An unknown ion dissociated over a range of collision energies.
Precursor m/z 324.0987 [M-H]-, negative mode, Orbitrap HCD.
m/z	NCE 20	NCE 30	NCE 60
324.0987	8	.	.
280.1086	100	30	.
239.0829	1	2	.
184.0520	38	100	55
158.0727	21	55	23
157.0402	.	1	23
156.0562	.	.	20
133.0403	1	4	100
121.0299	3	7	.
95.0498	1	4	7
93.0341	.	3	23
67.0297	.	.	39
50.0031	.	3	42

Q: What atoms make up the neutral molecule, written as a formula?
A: C17H15N3O4
Q: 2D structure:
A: Cc1ccc(CC(=O)Nc2cccc(-n3ccc(C(=O)O)n3)c2)o1
